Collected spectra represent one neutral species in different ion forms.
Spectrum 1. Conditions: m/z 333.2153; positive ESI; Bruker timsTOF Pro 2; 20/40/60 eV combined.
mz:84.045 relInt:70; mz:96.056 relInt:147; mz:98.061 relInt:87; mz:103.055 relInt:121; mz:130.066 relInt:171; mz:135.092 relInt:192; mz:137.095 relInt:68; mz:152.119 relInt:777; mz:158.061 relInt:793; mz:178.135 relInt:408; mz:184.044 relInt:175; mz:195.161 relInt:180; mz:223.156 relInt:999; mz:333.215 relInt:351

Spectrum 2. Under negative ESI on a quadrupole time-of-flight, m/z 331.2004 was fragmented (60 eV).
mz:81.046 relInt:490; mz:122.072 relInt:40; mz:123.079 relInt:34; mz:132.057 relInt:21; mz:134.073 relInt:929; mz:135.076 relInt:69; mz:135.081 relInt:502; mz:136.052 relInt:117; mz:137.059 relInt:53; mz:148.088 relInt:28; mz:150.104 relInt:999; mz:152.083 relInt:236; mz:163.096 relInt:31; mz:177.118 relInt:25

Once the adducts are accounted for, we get 332.2080 from 333.2153 as [M+H]+, 332.2077 from 331.2004 as [M-H]-.
{"formula": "C15H24N8O", "fragments": "from the [M-H]- precursor, 152.083 C7H10N3O-, 150.104 C8H12N3-, 136.052 C6H6N3O-, 134.073 C7H8N3-, 122.072 C6H8N3-", "smiles": "C1CC1n1nnnc1CN1CCOC(c2nc(C(C)(C)C)n[nH]2)C1"}
